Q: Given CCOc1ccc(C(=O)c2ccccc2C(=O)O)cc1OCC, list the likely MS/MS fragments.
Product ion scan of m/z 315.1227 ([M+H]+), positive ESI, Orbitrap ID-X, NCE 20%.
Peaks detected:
(139.0752, 100) <C8H11O2+>
(297.1122, 99) <C18H17O4+>
(149.0232, 93) <C8H5O3+>
(111.0439, 38)
(167.1066, 28) <C10H15O2+>
(269.0809, 26) <C16H13O4+>
(121.0647, 12) <C8H9O+>
(241.0495, 10) <C14H9O4+>
